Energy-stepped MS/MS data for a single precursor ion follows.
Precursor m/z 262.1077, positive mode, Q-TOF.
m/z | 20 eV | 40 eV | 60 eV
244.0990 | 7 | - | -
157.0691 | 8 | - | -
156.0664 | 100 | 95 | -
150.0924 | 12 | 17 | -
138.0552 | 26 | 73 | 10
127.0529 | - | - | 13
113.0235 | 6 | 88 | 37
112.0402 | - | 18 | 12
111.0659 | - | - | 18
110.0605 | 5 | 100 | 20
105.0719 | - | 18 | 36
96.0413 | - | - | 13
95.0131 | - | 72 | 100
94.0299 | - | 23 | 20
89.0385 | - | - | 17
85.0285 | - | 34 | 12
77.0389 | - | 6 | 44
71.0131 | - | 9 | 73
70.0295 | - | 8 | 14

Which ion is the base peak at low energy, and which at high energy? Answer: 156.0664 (C7H10NO3+) and 95.0131 (C5H3O2+), respectively.
Adduct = [M+H]+
Fragments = 156.0664 C7H10NO3+; 150.0924 C9H12NO+; 138.0552 C7H8NO2+; 113.0235 C5H5O3+; 112.0402 C5H6NO2+; 111.0659 C6H9NO+; 110.0605 C6H8NO+; 95.0131 C5H3O2+
Formula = C14H15NO4
Smiles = O=C(O)C1CC1C(=O)N1CCOc2ccccc2C1
